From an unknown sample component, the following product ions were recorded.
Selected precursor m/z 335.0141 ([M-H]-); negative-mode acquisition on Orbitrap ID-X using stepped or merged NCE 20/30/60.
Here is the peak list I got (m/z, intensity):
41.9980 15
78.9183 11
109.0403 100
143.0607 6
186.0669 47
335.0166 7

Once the [M-H]- adduct is accounted for, M = 335.0141 + 1.0073 = 336.0214 Da.
Allowing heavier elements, C13H13BrN4O2 fits at -2.4 ppm (RDBE 9).
Product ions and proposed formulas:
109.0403 C5H5N2O-, loss of C8H7BrN2O
78.9183 Br-, loss of C13H12N4O2; bromide
41.9980 CNO-, loss of C12H12BrN3O; cyanate
What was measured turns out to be Cc1ccc(=O)n(CCNC(=O)c2cncc(Br)c2)n1, i.e. C13H13BrN4O2.
